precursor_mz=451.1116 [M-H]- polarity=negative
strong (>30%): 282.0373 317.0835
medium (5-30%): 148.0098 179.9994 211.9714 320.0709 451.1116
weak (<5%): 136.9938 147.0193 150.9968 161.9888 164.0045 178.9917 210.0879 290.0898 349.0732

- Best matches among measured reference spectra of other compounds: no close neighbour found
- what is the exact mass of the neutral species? 452.1188
- Which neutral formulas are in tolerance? C19H24N4O5S2 (+0.1 ppm), C19H21F5N2O3S (-0.9 ppm), C11H21Cl2F3N10O2 (+2.4 ppm), C13H26F2N4O7S2 (-4.9 ppm), C15H17F5N8OS (+5.0 ppm); 167 CHNOPSFCl formulas within 5 ppm
- Predicted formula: C19H24N4O5S2
- Putative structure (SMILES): COCCN1CC(C(=O)Nc2nc3ccc(S(=O)(=O)N4CCCC4)cc3s2)CC1=O
- Which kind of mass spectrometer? Orbitrap ID-X
- CE: NCE 45
